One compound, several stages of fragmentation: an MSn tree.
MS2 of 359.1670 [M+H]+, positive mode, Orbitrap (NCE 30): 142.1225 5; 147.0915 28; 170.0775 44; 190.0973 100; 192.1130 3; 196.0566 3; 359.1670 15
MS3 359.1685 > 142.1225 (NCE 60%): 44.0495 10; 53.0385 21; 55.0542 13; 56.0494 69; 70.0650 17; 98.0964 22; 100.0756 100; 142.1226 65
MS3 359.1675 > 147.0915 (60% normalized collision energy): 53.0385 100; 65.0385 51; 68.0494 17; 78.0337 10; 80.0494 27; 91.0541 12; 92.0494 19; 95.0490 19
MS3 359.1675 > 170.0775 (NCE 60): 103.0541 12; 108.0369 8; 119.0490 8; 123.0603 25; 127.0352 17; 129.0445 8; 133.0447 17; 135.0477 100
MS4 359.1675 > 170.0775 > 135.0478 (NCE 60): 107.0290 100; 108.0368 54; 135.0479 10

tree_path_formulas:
C19H21F2N4O+ -(C10H10F2N2O)-> C9H11N2+
C19H21F2N4O+ -(C10H11N3O)-> C9H10F2N+ -(CH4F)-> C8H6FN+
Give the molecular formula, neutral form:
C19H20F2N4O
Structure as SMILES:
C1CC1c1ncc(CCNC(=O)N2CCc3c(F)ccc(F)c3C2)cn1
